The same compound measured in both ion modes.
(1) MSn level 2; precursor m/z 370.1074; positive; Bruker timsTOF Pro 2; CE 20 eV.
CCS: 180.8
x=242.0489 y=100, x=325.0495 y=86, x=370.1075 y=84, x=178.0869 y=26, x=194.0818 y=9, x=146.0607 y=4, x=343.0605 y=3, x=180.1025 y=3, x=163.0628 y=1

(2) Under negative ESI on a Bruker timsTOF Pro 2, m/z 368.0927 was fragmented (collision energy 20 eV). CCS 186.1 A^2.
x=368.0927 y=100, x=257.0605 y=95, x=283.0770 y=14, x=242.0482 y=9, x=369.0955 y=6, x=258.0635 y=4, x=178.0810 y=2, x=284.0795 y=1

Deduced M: 369.1001 from 370.1074 as [M+H]+, 369.1000 from 368.0927 as [M-H]-.
{"formula": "C15H19N3O6S", "fragments": "from the [M+H]+ precursor, 325.0495 C13H13N2O6S+; 242.0489 C10H12NO4S+; 178.0869 C10H12NO2+; 146.0607 C9H8NO+", "smiles": "COc1ccc(S(=O)(=O)NC2CC(=O)N(C)C2=O)cc1C(=O)N(C)C"}
